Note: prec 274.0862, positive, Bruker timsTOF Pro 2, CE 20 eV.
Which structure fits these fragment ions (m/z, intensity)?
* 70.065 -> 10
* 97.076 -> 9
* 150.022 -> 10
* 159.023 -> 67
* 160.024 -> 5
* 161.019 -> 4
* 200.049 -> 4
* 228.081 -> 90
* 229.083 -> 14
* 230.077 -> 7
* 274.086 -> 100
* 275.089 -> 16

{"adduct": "[M+H]+", "fragments": "228.081 C9H14N3O2S+, 159.023 C5H7N2O2S+, 150.022 C4H8NO3S+, 97.076 C5H9N2+, 70.065 C4H8N+", "neutral_losses": "CH2O2 (formic acid (or H2O + CO)) to 228.081", "formula": "C10H15N3O4S", "smiles": "S(=O)(=O)(c1cnn(CC)c1)N1CCCC1C(=O)O"}
